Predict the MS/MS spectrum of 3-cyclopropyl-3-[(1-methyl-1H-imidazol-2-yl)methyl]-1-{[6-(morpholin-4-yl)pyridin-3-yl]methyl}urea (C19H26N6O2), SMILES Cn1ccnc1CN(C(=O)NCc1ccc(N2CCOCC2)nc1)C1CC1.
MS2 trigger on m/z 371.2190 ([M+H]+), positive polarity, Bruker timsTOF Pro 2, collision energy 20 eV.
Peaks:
177.102 [999] C10H13N2O+
152.119 [421] C8H14N3+
95.061 [151] C5H7N2+
371.219 [130] C19H27N6O2+
207.124 [37] C10H15N4O+
Collision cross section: 197.6
